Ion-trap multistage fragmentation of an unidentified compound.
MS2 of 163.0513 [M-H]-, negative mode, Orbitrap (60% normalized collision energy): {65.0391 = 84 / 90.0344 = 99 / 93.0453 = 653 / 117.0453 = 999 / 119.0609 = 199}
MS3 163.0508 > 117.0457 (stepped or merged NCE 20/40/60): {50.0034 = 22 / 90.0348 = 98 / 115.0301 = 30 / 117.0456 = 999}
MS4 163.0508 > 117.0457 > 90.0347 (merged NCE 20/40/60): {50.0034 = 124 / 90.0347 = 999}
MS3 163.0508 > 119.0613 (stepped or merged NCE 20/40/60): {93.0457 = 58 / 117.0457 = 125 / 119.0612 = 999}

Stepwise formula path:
C8H7N2O2- -(CH2O2)-> C7H5N2- -(CHN)-> C6H4N-
C8H7N2O2- -(CO2)-> C7H7N2-
formula: C8H8N2O2
smiles: O=C(O)c1cncnc1C1CC1
name: 4-cyclopropylpyrimidine-5-carboxylic acid
